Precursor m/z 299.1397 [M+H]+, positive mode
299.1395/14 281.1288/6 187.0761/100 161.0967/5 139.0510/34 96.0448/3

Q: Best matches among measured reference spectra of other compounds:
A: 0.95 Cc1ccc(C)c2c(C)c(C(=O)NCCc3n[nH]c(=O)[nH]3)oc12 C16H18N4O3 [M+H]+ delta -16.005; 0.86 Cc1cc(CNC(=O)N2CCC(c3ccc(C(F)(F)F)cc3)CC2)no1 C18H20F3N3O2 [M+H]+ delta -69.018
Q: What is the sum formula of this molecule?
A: C17H18N2O3
Q: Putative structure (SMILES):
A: Cc1ccc(C)c2c(C)c(C(=O)NCCc3ccon3)oc12
Q: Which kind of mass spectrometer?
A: Bruker timsTOF Pro 2
Q: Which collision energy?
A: 20 eV
Q: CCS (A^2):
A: 171.7
